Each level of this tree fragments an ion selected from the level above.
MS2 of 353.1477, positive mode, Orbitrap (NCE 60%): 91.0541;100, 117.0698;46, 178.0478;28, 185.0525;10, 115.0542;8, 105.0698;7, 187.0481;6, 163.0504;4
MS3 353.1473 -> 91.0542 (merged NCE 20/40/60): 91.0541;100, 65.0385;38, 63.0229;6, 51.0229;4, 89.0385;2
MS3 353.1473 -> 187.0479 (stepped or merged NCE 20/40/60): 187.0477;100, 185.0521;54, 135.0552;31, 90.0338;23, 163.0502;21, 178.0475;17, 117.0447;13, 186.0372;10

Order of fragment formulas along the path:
C18H20F3N2O2+ -(C11H13F3N2O2)-> C7H7+
C18H20F3N2O2+ -(C10H14O2)-> C8H6F3N2+
Adduct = [M+H]+
Formula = C18H19F3N2O2
Smiles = c1cc(CC(=O)NC(COC)Cc2ccccc2)nc(C(F)(F)F)c1
